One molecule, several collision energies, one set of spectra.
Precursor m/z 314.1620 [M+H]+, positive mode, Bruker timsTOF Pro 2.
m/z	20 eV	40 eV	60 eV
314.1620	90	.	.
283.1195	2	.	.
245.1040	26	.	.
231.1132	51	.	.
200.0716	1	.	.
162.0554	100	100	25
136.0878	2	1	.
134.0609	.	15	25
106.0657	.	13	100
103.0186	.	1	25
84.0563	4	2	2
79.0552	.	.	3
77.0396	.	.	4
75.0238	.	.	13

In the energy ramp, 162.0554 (C9H8NO2+) starts as the base peak and 106.0657 (C7H8N+) ends as it.
FRAGMENTS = 231.1132 C13H15N2O2+, 162.0554 C9H8NO2+, 134.0609 C8H8NO+, 106.0657 C7H8N+, 103.0186 C7H3O+, 75.0238 C6H3+
FORMULA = C16H19N5O2
SMILES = N(C)C(=O)c1cccc(C(=O)N2CCCC2c2nncn2C)c1
